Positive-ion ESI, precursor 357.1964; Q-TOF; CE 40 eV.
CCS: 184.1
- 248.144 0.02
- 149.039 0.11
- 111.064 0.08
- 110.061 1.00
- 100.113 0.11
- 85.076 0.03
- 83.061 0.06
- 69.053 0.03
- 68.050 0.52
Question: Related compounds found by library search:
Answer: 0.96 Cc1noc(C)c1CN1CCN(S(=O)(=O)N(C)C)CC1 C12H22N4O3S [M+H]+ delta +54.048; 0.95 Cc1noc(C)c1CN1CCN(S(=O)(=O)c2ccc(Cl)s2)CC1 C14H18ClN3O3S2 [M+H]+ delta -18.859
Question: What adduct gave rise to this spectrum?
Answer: [M+H]+
Question: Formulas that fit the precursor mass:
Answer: C16H28N4O3S (+2.6 ppm), C11H26F2N8OS (-7.6 ppm), C12H30ClN6O2P (+9.8 ppm); 47 CHNOPSFCl formulas within 10 ppm
Question: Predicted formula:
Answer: C16H28N4O3S
Question: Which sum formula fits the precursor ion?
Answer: C16H29N4O3S+
Question: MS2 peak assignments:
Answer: 110.061 C6H8NO+; 100.113 C6H14N+; 83.061 C4H7N2+; 68.050 C4H6N+
Question: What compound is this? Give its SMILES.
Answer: Cc1noc(C)c1CN1CCN(S(=O)(=O)N2CCCC(C)C2)CC1
